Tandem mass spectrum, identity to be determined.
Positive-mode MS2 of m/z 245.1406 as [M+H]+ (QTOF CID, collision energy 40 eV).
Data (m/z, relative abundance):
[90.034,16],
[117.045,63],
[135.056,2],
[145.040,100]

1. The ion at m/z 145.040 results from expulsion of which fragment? C5H12N2
2. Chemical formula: C13H16N4O
3. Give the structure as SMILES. CN1CCN(C(=O)c2ccc3[nH]ncc3c2)CC1
4. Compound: 5-(4-methylpiperazine-1-carbonyl)-1H-indazole
